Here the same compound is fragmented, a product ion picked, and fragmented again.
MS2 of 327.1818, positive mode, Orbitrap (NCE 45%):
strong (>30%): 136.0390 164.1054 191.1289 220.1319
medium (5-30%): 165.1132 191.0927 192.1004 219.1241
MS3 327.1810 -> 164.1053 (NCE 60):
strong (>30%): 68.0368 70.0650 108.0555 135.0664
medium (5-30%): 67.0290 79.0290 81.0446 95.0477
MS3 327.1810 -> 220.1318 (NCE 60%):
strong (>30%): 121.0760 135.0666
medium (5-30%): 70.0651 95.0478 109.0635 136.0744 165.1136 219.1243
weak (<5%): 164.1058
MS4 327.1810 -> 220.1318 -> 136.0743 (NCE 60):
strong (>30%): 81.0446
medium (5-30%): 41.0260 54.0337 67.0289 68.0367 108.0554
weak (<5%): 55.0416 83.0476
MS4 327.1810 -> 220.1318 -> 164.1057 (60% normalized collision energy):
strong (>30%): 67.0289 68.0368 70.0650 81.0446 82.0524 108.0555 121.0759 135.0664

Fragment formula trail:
C18H23N4O2+ -(C10H11O2)-> C8H12N4+
C18H23N4O2+ -(C7H7O)-> C11H16N4O+ -(C5H8O)-> C6H8N4+
C18H23N4O2+ -(C7H7O)-> C11H16N4O+ -(C3H4O)-> C8H12N4+
Note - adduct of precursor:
[M+H]+
Formula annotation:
C18H22N4O2
Assigned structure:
Cc1cccc(OC(C)C(=O)Nc2cc(N3CCCC3)ncn2)c1
